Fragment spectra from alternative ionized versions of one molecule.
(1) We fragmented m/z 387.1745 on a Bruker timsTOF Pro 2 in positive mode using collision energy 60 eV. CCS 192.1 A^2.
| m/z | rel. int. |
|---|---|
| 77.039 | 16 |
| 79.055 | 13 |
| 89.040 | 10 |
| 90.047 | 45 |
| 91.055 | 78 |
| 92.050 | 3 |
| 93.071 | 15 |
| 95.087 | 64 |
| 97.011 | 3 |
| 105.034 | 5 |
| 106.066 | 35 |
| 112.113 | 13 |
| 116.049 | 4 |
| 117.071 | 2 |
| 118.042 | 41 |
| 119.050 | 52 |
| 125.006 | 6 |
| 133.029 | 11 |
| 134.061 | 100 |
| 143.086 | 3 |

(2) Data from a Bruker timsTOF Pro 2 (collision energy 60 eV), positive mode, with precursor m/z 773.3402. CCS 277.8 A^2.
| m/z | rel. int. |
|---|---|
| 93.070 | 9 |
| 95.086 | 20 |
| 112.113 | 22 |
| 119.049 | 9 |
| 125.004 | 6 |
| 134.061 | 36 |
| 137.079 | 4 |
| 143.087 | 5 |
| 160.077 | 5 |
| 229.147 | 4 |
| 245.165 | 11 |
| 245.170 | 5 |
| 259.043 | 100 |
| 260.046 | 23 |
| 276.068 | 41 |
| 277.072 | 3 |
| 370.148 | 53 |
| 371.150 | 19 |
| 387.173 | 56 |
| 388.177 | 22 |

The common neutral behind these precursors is 386.1672 from 387.1745 as [M+H]+; 386.1665 from 773.3402 as [2M+H]+.
{"formula": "C21H26N2O3S", "fragments": "from the [2M+H]+ precursor, 370.148 C21H24NO3S+, 259.043 C14H11O3S+, 134.061 C8H8NO+, 112.113 C7H14N+, 95.086 C7H11+", "smiles": "N(C(=O)c1cccc(CS(=O)(=O)c2ccccc2)c1)C1CCC(CN)CC1"}
